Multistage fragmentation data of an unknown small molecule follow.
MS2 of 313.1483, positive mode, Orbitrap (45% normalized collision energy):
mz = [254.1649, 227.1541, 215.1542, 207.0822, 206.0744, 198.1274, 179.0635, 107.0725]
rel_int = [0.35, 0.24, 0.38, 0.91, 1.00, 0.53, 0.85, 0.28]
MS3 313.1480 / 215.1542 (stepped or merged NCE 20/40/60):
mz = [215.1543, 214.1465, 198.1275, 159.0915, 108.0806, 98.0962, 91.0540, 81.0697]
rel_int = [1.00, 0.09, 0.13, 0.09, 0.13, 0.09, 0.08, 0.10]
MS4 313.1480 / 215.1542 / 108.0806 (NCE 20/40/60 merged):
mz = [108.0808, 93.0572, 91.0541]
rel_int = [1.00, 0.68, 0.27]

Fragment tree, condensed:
C17H21N4S+, minus C3H2N2S gives C14H19N2+, minus C7H9N gives C7H10N+
- Selected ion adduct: [M+H]+
- Based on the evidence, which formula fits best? C17H20N4S
- 2D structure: Cc1cccc(NC2=NC(=S)N(CC#N)C23CCCCC3)c1
